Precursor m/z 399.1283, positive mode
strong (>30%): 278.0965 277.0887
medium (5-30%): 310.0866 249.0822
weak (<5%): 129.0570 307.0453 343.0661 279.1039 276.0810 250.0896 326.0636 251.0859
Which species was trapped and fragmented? [M+H]+
Composition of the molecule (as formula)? C20H19FN4O2S
Identify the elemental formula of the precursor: C20H20FN4O2S+
Which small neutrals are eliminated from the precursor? C4H8 (butene) to 343.0661
Chemical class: Quinolines and derivatives / Aminoquinolines and derivatives
Report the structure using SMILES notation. CC(C)(C)S(=O)(=O)c1ccc2nccc(Nc3n[nH]c4ccc(F)cc34)c2c1
Instrument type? Orbitrap ID-X
Collision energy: NCE 60%
